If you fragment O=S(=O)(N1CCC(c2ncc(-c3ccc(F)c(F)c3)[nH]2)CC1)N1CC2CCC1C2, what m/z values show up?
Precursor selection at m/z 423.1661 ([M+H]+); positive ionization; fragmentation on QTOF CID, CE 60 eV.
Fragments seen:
262.116	169 C14H14F2N3+
234.085	207 C12H10F2N3+
233.089	262 C13H11F2N2+
208.069	999
207.073	507 C11H9F2N2+
181.058	621 C9H7F2N2+
154.047	272
82.066	332 C5H8N+
